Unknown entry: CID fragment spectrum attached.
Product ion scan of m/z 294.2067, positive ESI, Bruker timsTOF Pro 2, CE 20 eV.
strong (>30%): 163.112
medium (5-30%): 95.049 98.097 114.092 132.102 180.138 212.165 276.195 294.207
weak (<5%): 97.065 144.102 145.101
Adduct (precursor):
[M+H]+
Determine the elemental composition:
C17H27NO3
What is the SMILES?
Cc1ccc(C2CC(C)CCN2C(=O)CC(O)C(C)C)o1
